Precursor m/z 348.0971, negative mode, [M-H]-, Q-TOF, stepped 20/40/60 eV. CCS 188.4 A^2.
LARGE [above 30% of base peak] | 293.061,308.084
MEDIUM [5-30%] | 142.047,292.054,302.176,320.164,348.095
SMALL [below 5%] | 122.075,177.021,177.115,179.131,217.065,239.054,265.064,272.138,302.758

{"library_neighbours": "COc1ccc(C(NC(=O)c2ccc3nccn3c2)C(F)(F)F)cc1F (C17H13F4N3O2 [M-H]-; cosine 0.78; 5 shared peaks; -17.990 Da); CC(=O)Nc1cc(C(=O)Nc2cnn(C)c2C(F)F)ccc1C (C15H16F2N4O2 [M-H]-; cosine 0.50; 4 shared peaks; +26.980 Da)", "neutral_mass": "349.1038", "formula": "C17H14F3N3O2", "rdbe": "11", "smiles": "COc1ccc(C(NC(=O)c2ccc3nccn3c2)C(F)(F)F)cc1"}
